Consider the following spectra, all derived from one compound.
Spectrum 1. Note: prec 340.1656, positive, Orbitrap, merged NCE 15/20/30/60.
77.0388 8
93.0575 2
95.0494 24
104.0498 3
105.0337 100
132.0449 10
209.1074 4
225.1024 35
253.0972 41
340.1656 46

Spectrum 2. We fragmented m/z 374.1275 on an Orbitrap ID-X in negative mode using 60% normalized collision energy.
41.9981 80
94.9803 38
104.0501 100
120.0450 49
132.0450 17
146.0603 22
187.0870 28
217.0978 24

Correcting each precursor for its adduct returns 339.1583 from 340.1656 as [M+H]+; 339.1581 from 374.1275 as [M+Cl]-.
1. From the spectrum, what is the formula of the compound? C19H21N3O3
2. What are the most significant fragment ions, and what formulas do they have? from the [M+Cl]- precursor, 217.0978 C12H13N2O2-, 187.0870 C11H11N2O-, 120.0450 C7H6NO-, 104.0501 C7H6N-, 41.9981 CNO-
3. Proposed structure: O=C(NC(Cc1cccnc1)C(=O)NC1CCOC1)c1ccccc1
